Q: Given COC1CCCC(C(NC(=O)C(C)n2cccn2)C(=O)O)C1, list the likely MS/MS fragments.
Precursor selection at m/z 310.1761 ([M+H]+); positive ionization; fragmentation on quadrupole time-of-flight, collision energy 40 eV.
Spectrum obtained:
strong (>30%): 95.061
medium (5-30%): 77.039 91.055 93.070 110.097 136.113 140.082
weak (<5%): 69.046 121.065 164.108 232.145
